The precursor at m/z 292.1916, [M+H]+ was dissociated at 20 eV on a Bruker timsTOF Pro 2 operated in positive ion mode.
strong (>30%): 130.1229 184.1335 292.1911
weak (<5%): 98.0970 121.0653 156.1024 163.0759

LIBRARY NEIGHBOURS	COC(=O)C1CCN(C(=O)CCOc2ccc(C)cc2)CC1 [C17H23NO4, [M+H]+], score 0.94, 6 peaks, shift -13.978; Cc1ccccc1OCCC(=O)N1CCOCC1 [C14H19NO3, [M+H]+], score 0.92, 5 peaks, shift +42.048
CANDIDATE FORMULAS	C14H26FNO4 (-0.9 ppm), C17H25NO3 (+3.0 ppm), C11H26N5O2P (+6.6 ppm); 10 CHNOPSFCl formulas within 10 ppm
FORMULA	C17H25NO3
RDBE	6
SMILES	COCC1(C)CCN(C(=O)CCOc2cccc(C)c2)C1
